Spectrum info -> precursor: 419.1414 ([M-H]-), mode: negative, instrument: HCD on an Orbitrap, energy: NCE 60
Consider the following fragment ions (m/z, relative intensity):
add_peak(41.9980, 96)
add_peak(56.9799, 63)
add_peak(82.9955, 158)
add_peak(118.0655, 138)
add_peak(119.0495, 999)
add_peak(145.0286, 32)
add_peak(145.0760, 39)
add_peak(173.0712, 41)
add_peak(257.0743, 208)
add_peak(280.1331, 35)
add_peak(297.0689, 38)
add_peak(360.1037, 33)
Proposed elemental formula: C24H24N2O3S. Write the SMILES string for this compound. COc1ccc(CCC(=O)Nc2ccc3c(c2)CN(C(=O)c2cccs2)CC3)cc1.
